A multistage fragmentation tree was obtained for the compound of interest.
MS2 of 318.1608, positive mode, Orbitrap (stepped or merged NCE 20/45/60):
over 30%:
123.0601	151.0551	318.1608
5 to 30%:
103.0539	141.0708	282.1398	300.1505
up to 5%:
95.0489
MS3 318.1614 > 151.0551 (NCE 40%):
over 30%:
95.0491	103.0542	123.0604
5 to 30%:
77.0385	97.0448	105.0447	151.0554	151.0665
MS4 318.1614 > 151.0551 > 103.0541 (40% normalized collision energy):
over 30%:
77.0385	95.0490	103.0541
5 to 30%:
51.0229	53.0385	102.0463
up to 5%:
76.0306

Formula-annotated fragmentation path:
C17H21FN3O2+ -(C8H13N3O)-> C9H8FO+ -(CHFO)-> C8H7+
ADDUCT	[M+H]+
FORMULA	C17H20FN3O2
SMILES	Cc1cc(C(=O)Nc2cc(C3CCOCC3)[nH]n2)cc(C)c1F
